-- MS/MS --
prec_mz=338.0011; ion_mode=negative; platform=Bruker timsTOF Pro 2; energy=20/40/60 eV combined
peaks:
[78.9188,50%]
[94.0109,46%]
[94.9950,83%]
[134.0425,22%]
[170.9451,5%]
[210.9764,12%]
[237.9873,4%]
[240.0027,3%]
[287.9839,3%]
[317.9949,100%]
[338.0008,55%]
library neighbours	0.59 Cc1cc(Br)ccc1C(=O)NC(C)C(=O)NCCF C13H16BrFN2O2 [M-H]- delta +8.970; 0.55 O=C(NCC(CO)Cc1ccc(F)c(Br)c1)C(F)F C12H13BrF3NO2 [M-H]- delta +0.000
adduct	[M-H]-
formula	C12H13BrF3NO2
fragments	317.9949 C12H11BrF2NO2-, 210.9764 C9H8BrO-, 134.0425 C5H6F2NO-, 94.0109 C2H2F2NO-, 78.9188 Br-
groups	amide; alcohol; benzene ring; aryl fluoride; aryl bromide
smiles	FC(F)C(=O)NCC(CO)Cc1cc(Br)ccc1F
